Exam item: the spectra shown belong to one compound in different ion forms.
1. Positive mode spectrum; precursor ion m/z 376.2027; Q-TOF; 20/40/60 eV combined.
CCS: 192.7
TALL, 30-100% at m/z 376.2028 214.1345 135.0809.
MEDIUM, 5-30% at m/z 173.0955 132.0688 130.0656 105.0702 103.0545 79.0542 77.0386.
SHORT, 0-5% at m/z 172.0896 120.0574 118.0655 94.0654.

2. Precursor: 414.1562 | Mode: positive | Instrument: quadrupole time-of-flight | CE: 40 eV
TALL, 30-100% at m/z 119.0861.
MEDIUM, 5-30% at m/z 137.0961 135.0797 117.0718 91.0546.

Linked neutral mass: 375.1954 from 376.2027 as [M+H]+, 375.1930 from 414.1562 as [M+K]+
1. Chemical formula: C23H25N3O2
2. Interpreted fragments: from the [M+H]+ precursor, 214.1345 C13H16N3+, 135.0809 C9H11O+, 130.0656 C9H8N+, 105.0702 C8H9+, 103.0545 C8H7+
3. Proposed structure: O(C)c1ccc(C(C)C(=O)Nc2c(C)c(C3CC3)nn2-c2ccccc2)cc1
